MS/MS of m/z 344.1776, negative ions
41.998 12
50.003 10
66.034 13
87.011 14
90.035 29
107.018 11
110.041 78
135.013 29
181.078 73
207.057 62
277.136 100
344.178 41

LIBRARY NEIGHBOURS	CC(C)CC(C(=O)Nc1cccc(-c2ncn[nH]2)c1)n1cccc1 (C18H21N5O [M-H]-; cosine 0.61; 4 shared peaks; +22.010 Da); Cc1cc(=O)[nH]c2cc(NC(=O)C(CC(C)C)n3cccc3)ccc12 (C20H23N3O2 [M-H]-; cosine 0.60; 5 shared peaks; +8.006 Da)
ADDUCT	[M-H]-
FORMULA	C19H24FN3O2
SMILES	CC(C)CC(C(=O)Nc1ccc(F)c(C(=O)N(C)C)c1)n1cccc1
NAME	2-fluoro-N,N-dimethyl-5-{[4-methyl-2-(1H-pyrrol-1-yl)pentanoyl]amino}benzamide
INSTRUMENT	Orbitrap ID-X, MSn scans merged into one pseudo-MS2
COLLISION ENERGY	merged NCE 20/40/45/60
